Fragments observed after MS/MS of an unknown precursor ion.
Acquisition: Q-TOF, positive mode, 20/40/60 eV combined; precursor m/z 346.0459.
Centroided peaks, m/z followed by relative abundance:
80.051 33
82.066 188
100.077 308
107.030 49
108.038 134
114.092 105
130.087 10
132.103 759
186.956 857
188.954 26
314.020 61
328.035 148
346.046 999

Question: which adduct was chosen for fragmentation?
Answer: [M+H]+
Question: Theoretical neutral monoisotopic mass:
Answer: 345.0376
Question: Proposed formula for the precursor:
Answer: C14H18BrFNO3+
Question: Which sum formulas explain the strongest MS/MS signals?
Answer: 328.035 C14H16BrFNO2+, 186.956 C7H5BrF+, 132.103 C6H14NO2+, 100.077 C5H10NO+, 82.066 C5H8N+
Question: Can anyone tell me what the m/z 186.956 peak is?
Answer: C7H5BrF+
Question: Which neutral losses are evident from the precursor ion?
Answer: H2O (water) to 328.035
Question: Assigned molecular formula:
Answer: C14H17BrFNO3
Question: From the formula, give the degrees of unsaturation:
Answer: 6
Question: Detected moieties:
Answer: amide, alcohol, methoxy, benzene ring, pyrrolidine, aryl fluoride, aryl bromide
Question: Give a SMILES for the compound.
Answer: COC1CC(CO)N(C(=O)Cc2ccc(Br)c(F)c2)C1
Question: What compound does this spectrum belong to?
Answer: 2-(4-bromo-3-fluorophenyl)-1-[(2S,4R)-2-(hydroxymethyl)-4-methoxypyrrolidin-1-yl]ethan-1-one
